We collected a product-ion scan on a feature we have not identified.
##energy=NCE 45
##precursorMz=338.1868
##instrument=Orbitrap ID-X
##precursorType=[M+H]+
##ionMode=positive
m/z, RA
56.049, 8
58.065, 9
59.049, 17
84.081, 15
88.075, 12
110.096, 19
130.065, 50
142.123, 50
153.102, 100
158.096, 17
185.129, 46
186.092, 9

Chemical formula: C17H24FN3O3
Substructures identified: amide; methoxy; tertiary amine; benzene ring; piperidine; aryl fluoride
Structure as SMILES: COCCN1CCC(NC(=O)C(=O)Nc2ccc(C)cc2F)CC1
